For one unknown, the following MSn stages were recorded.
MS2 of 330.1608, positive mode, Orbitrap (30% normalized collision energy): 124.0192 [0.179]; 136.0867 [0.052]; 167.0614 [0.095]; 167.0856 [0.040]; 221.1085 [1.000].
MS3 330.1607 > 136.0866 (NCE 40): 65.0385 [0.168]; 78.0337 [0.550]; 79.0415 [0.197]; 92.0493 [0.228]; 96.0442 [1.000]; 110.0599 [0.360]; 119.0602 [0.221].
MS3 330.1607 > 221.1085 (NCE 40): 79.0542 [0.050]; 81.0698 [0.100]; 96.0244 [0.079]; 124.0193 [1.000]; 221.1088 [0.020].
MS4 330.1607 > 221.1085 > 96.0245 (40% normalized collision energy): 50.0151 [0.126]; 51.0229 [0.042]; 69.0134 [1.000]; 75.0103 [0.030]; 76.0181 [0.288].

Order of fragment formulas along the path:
C18H21FN3O2+ -(C6H7NO)-> C12H14FN2O+ -(C7H11NO)-> C5H3FN+
Q: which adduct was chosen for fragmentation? [M+H]+
Molecular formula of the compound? C18H20FN3O2
Connectivity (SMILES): Cc1cccc(OCC2CCCN(C(=O)c3ccncc3F)C2)n1
